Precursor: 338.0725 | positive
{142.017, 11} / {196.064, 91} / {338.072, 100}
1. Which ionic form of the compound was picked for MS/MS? [M+H]+
2. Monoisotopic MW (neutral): 337.0652
3. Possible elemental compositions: C15H16ClN3O2S (+0.1 ppm), C8H15F3N3O6P (+0.5 ppm), C10H19ClF2NO5P (-1.5 ppm), C16H8F5N3 (+4.1 ppm); 48 CHNOPSFCl formulas within 5 ppm
4. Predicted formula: C15H16ClN3O2S
5. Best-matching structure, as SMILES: O=S(=O)(c1ccccc1)C1CCN(c2ncc(Cl)cn2)CC1
6. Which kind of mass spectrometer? Orbitrap ID-X
7. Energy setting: NCE 20%
